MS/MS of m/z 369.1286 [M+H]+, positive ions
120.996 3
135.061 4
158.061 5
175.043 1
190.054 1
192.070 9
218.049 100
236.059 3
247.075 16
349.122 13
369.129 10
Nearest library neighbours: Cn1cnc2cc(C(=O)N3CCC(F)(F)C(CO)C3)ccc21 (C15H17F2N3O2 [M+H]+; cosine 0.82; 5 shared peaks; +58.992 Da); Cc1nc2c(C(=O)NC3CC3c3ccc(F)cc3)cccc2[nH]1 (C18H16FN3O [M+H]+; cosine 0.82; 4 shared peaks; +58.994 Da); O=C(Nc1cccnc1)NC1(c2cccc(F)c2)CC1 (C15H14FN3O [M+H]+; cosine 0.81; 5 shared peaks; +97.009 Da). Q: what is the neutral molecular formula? C17H21FN2O4S. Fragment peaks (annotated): 349.122 C17H21N2O4S+; 218.049 C8H12NO4S+; 192.070 C7H14NO3S+. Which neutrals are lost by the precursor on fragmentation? FH (hydrogen fluoride) to 349.122. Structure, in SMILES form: COC1CS(=O)(=O)C2CN(C(=O)NC3CC3(F)c3ccccc3)CC12. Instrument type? Bruker timsTOF Pro 2. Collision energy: 20 eV. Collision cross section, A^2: 176.5.
